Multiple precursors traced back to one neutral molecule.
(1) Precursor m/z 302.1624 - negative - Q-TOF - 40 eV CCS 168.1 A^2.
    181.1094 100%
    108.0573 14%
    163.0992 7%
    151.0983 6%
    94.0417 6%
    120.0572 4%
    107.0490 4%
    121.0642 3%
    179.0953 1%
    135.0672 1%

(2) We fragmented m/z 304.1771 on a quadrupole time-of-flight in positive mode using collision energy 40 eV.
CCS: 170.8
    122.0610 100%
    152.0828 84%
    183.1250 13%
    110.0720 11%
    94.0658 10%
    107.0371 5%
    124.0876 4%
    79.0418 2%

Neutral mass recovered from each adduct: 303.1697 from 302.1624 as [M-H]-; 303.1698 from 304.1771 as [M+H]+.
formula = C15H21N5O2
fragments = from the [M+H]+ precursor, 183.1250 C8H15N4O+, 152.0828 C7H10N3O+, 122.0610 C7H8NO+, 110.0720 C5H8N3+, 94.0658 C6H8N+
smiles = CCc1[nH]ccc1C(=O)N(C)CC1OCCC1c1ncn[nH]1
name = 2-ethyl-N-methyl-N-{[(2S,3S)-3-(1H-1,2,4-triazol-5-yl)oxolan-2-yl]methyl}-1H-pyrrole-3-carboxamide
